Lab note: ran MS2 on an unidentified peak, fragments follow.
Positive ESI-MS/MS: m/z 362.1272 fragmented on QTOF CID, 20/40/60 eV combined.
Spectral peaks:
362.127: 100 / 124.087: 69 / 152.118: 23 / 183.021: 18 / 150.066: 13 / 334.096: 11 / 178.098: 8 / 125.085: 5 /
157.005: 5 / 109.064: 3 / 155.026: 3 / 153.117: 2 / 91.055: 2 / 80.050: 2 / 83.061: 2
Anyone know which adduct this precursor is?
[M+H]+
Monoisotopic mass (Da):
361.1193
Empirical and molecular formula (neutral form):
C18H20ClN3O3
RDB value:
10
Which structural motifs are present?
amide; benzene ring; pyrazole; aryl chloride
Molecular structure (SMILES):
O=C(Cc1cc(Cl)c2c(c1)OCCO2)Nc1cc(C2CCC2)nn1C
